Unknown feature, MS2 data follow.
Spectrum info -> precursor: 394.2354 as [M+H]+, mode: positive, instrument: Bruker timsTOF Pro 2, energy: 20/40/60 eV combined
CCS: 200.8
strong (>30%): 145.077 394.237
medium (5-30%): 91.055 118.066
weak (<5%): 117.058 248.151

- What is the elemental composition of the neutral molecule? C21H27N7O
- Canonical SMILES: CNC(=O)c1nc(C)c(C)c(N2CCC(NCc3nn(C)c4ccccc34)C2)n1
